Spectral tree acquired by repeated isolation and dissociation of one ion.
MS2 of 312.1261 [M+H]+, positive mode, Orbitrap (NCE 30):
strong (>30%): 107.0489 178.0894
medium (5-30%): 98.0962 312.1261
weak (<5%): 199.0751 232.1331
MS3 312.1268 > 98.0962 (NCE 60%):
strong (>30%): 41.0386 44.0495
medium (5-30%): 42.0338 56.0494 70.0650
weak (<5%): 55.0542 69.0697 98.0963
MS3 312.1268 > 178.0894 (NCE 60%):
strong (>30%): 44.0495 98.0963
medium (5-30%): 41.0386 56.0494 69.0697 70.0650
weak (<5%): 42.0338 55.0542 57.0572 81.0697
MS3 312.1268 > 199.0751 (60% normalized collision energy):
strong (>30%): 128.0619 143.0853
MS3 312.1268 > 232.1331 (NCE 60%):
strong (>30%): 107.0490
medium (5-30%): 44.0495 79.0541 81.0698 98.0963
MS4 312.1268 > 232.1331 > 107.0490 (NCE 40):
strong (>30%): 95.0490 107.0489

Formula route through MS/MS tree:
C15H22NO4S+ -(C9H10O4S)-> C6H12N+
C15H22NO4S+ -(C8H6O2)-> C7H16NO2S+
C15H22NO4S+ -(C2H11NO2S)-> C13H11O2+
C15H22NO4S+ -(CH4O2S)-> C14H18NO2+ -(C7H11NO)-> C7H7O+
{"formula": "C15H21NO4S", "smiles": "CS(=O)(=O)C1CCCN(C(=O)Cc2ccc(O)cc2)CC1"}
